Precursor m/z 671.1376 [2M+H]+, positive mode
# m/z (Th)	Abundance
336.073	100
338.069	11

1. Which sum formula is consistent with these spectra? C16H17NO3S2
2. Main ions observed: 336.073 C16H18NO3S2+
3. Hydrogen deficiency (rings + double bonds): 9
4. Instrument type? Bruker timsTOF Pro 2
5. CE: 20 eV
6. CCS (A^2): 240.6
